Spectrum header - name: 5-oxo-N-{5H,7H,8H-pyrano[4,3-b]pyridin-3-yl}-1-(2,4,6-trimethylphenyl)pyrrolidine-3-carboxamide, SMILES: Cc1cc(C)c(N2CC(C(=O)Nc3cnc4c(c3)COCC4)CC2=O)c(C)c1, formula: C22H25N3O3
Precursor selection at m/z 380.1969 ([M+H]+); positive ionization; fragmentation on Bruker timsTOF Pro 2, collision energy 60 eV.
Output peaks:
91.055 14
119.086 45 C9H11+
147.057 16 C8H7N2O+
148.113 100 C10H14N+
151.087 15 C8H11N2O+
175.087 70 C10H11N2O+
177.067 10 C9H9N2O2+
203.083 27 C11H11N2O2+
205.098 100 C11H13N2O2+
215.082 9 C12H11N2O2+
CCS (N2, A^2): 200.5
